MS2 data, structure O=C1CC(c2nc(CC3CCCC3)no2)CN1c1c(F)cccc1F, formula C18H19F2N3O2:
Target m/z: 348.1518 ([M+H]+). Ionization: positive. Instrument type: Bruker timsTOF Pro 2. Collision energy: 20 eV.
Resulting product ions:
207.1137 [100%] C11H15N2O2+
179.1186 [91%]
348.1525 [45%] C18H20F2N3O2+
125.1079 [34%] C7H13N2+
219.1134 [17%] C12H15N2O2+
196.0573 [15%] C10H8F2NO+
142.0469 [14%] C7H6F2N+
126.0921 [10%]
Collision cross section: 178.3
